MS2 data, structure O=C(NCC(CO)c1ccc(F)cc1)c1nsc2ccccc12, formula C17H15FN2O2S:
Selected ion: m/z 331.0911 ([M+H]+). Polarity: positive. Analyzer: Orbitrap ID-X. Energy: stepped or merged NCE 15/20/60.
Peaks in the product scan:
**>30%** 109.045 [C7H6F+], 115.054 [C9H7+], 134.006 [C7H4NS+], 135.060 [C9H8F+], 152.016, 180.012, 191.027 [C9H7N2OS+], 313.080 [C17H14FN2OS+]
